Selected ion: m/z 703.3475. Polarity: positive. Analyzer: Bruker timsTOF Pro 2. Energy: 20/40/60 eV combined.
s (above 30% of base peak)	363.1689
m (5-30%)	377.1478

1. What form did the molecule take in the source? [2M+Na]+
2. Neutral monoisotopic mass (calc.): 340.1787
3. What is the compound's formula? C20H24N2O3
4. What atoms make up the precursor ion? C40H48N4NaO6+
5. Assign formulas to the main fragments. 363.1689 C20H24N2NaO3+
